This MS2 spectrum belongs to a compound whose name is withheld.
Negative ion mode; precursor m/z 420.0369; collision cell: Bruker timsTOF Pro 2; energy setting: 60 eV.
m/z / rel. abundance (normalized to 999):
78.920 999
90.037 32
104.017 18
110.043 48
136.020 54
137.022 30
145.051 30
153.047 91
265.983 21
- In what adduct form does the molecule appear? [M-H]-
- How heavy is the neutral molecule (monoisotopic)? 421.0437
- For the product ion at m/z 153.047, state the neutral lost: C11H10BrNO2
- Diagnostic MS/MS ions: 78.920 = bromide
- Elemental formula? C18H17BrFN3O3
- Total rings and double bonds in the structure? 11
- Which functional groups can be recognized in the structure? amide; benzene ring; aryl fluoride; aryl bromide
- Assigned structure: Cc1ccc(Br)cc1C(=O)N(C)CC(=O)Nc1ccc(F)c(C(N)=O)c1
